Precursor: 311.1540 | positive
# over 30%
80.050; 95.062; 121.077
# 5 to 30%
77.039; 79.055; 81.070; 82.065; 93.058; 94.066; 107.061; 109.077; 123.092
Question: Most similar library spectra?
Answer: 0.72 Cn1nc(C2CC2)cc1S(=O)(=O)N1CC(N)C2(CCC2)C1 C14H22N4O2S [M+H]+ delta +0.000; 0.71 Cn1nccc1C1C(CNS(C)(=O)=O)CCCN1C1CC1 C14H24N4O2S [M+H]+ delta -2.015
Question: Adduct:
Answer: [M+H]+
Question: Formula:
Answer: C14H22N4O2S
Question: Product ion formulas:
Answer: 121.077 C7H9N2+, 95.062 C5H7N2+, 80.050 C5H6N+
Question: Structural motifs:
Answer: primary amine, sulfonamide, pyrrolidine, pyrazole
Question: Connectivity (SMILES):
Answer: Cn1nc(C2CC2)cc1S(=O)(=O)N1CC2CCCC2(N)C1
Question: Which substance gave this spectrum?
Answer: 2-[(3-cyclopropyl-1-methyl-1H-pyrazol-5-yl)sulfonyl]-octahydrocyclopenta[c]pyrrol-3a-amine
Question: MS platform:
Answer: Bruker timsTOF Pro 2
Question: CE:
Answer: 60 eV
Question: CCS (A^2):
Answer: 177.5
